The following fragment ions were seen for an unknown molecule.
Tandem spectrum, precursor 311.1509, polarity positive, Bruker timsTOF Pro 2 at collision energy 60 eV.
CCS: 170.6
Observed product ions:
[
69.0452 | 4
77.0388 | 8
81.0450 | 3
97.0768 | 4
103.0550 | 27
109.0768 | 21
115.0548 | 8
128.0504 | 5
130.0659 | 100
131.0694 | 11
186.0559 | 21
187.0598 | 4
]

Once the [M+H]+ adduct is accounted for, M = 311.1509 - 1.0073 = 310.1436 Da.
33 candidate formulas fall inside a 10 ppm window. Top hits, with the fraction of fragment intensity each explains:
C10H18N10S -0.1 ppm, 83%
C17H18N4O2 +2.1 ppm, 93%
C12H19ClN8 +4.8 ppm, 83%
Final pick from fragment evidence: C17H18N4O2, at +2.1 ppm, RDBE 11.
Key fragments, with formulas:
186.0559 C11H8NO2+, loss of C6H11N3
130.0659 C9H8N+, loss of C8H11N3O2
128.0504 C9H6N+, loss of C8H13N3O2
109.0768 C6H9N2+, loss of C11H10N2O2
97.0768 C5H9N2+, loss of C12H10N2O2
81.0450 C4H5N2+, loss of C13H14N2O2
77.0388 C6H5+, loss of C11H14N4O2; phenyl
69.0452 C3H5N2+, loss of C14H14N2O2
Fragment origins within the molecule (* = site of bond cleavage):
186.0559 *C(=O)c1c(O)nc2ccccc2c1C
109.0768 *CC(C)c1ncc[nH]1
97.0768 *C(C)c1ncc[nH]1
81.0450 *C(*)c1ncc[nH]1
Solution: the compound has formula C17H18N4O2 and SMILES Cc1c(C(=O)NCC(C)c2ncc[nH]2)c(O)nc2ccccc12.
